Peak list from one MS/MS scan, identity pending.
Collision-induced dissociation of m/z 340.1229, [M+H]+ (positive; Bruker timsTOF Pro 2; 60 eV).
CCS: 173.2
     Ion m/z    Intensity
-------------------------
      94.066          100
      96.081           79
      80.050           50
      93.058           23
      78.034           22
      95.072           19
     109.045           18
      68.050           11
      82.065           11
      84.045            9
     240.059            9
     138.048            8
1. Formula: C16H19ClFN3O2
2. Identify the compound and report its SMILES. COC1CC(c2ncc[nH]2)N(CCOc2ccc(F)cc2Cl)C1
3. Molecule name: 2-[(4R)-1-[2-(2-chloro-4-fluorophenoxy)ethyl]-4-methoxypyrrolidin-2-yl]-1H-imidazole
